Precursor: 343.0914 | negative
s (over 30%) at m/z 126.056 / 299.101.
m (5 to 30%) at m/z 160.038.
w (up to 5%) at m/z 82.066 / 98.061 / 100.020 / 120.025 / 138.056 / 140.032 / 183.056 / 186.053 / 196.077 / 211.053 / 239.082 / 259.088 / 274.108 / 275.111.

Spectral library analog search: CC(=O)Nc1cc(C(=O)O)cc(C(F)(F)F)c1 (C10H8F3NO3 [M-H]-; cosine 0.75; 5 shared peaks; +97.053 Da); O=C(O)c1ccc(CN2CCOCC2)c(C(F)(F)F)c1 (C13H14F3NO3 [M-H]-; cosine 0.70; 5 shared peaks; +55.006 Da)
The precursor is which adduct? [M-H]-
Candidate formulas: C11H21ClN2O8 (+0.1 ppm), C15H15F3N2O4 (+0.8 ppm), C17H19ClF2O3 (-1.2 ppm), C11H20O12 (+9.3 ppm); 95 CHNOPSFCl formulas within 10 ppm
Deduce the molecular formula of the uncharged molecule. C15H15F3N2O4
Best-matching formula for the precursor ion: C15H14F3N2O4-
In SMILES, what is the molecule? CC(C(=O)O)C(=O)NC1CCN(c2ccccc2C(F)(F)F)C1=O
Which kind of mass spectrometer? Bruker timsTOF Pro 2
CE: 20/40/60 eV combined
CCS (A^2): 179.8
